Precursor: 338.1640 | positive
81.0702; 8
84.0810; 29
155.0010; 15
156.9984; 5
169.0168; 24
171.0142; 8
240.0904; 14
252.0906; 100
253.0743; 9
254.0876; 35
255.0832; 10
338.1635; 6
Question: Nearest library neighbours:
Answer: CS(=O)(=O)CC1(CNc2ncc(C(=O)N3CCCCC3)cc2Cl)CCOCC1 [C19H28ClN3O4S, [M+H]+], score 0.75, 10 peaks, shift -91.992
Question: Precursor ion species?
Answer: [M+H]+
Question: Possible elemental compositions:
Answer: C15H29ClNO3P (-1.9 ppm), C17H24ClN3O2 (+3.0 ppm), C16H24N3O3P (+3.5 ppm); 37 CHNOPSFCl formulas within 10 ppm
Question: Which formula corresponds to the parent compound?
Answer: C17H24ClN3O2
Question: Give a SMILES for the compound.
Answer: O=C(c1cnc(NCCC2CCCO2)c(Cl)c1)N1CCCCC1
Question: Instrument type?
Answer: Bruker timsTOF Pro 2
Question: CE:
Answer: 40 eV
Question: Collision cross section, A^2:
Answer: 184.8
